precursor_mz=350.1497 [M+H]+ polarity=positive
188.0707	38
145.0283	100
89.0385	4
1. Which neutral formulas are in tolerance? C20H19N3O3 (-0.6 ppm), C12H21ClFN7O2 (-1.4 ppm), C16H23F3NO2P (+1.6 ppm), C9H24FN5O6S (-2.0 ppm), C10H25FN3O7P (+2.9 ppm); 29 CHNOPSFCl formulas within 5 ppm
2. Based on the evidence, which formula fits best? C20H19N3O3
3. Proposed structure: Cc1nn(CCNC(=O)c2cc3ccccc3o2)c(C)c1-c1ccco1
4. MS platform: Orbitrap ID-X
5. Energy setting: 60% (normalized)
